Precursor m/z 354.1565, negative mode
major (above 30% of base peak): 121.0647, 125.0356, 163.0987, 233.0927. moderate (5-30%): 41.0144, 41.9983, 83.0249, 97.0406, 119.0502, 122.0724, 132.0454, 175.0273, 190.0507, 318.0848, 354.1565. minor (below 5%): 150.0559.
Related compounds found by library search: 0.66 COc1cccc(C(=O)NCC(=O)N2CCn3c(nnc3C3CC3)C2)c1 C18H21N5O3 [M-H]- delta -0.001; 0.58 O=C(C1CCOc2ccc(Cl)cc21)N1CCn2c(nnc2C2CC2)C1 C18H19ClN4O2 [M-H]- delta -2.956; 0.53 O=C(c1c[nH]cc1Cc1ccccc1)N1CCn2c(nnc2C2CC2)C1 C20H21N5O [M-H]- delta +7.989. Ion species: [M-H]-. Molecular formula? C18H21N5O3. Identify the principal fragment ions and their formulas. 233.0927 C12H13N2O3-; 163.0987 C8H11N4-; 125.0356 C5H5N2O2-; 121.0647 C6H7N3-; 41.9983 CNO-. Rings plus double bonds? 11. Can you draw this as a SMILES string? COc1ccccc1C(=O)NCC(=O)N1CCn2c(nnc2C2CC2)C1. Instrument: Orbitrap ID-X, MSn scans merged into one pseudo-MS2. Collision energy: stepped or merged NCE 20/30/40/60.
